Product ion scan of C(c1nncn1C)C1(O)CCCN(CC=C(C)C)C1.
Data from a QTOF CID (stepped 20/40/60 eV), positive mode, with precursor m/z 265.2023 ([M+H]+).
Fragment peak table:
Masse 69.0705 Int. 0.03 "C5H9+"
Masse 80.0499 Int. 0.03 "C5H6N+"
Masse 82.0656 Int. 0.04 "C5H8N+"
Masse 84.0562 Int. 0.08 "C3H6N3+"
Masse 96.0812 Int. 0.35 "C6H10N+"
Masse 98.0718 Int. 0.33 "C4H8N3+"
Masse 100.0762 Int. 0.18 "C5H10NO+"
Masse 121.0769 Int. 0.03 "C7H9N2+"
Masse 150.1031 Int. 0.03 "C8H12N3+"
Masse 152.1187 Int. 0.05 "C8H14N3+"
Masse 162.1032 Int. 0.04 "C9H12N3+"
Masse 168.1386 Int. 0.07 "C10H18NO+"
Masse 179.1296 Int. 0.45 "C9H15N4+"
Masse 197.1401 Int. 1.00 "C9H17N4O+"
Masse 209.1404 Int. 0.03 "C10H17N4O+"
Masse 265.2028 Int. 0.35 "C14H25N4O+"
Ion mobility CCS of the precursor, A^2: 162.6
